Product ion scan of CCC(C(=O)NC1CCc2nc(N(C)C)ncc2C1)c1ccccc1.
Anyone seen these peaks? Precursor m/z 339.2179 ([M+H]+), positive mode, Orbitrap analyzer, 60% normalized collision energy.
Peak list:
ms2 = [
    (91.0538, 26, "C7H7+"),
    (106.0647, 5, "C7H8N+"),
    (133.0757, 6, "C8H9N2+"),
    (161.0945, 18, "C9H11N3+"),
    (174.1026, 8, "C10H12N3+"),
    (176.1181, 100, "C10H14N3+")
]
